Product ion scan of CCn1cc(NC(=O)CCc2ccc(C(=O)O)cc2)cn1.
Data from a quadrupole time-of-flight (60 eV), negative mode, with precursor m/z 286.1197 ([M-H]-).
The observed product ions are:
77.0400:11[C6H5-] 81.0332:27 94.0412:3[C4H4N3-] 103.0552:10[C8H7-] 108.0205:100[C4H2N3O-] 131.0483:2[C9H7O-] 169.0776:9 180.0686:2
CCS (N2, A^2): 166.4
